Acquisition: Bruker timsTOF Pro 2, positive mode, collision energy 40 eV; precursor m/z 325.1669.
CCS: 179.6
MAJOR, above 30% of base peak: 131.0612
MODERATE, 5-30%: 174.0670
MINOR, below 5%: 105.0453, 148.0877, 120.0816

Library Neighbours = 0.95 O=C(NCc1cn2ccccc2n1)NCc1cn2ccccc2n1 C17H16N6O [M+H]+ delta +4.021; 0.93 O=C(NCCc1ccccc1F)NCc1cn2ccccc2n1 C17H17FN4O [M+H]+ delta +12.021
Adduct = [M+H]+
Candidate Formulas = C18H20N4O2 (+3.1 ppm), C14H28O6S (-3.2 ppm), C15H24ClF3N2 (+5.0 ppm), C15H30ClO3P (-7.7 ppm); 33 CHNOPSFCl formulas within 10 ppm
Formula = C18H20N4O2
Fragments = 174.0670 C9H8N3O+; 148.0877 C8H10N3+; 131.0612 C8H7N2+
Rdbe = 11
Smiles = COC(CNC(=O)NCc1cn2ccccc2n1)c1ccccc1
